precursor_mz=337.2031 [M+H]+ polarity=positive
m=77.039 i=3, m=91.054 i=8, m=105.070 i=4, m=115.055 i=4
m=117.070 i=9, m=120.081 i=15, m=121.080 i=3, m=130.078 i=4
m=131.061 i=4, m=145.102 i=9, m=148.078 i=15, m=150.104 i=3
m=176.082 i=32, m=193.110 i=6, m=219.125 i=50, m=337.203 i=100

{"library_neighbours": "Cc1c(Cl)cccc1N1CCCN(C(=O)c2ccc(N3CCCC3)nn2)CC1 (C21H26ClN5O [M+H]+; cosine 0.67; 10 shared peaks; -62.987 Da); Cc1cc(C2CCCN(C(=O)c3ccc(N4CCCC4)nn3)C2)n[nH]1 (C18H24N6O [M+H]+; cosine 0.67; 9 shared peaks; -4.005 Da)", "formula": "C20H24N4O", "fragments": "219.125 C11H15N4O+; 193.110 C9H13N4O+; 176.082 C9H10N3O+; 145.102 C11H13+; 131.061 C8H7N2+; 117.070 C9H9+; 115.055 C9H7+; 91.054 C7H7+", "diagnostic_ions": "77.039 = phenyl", "rdbe": "11", "smiles": "CC1(c2ccccc2)CC(NC(=O)c2ccc(N3CCCC3)nn2)C1", "name": "N-(3-methyl-3-phenylcyclobutyl)-6-(pyrrolidin-1-yl)pyridazine-3-carboxamide", "instrument": "Bruker timsTOF Pro 2", "collision_energy": "20/40/60 eV combined", "ccs": "198.0"}
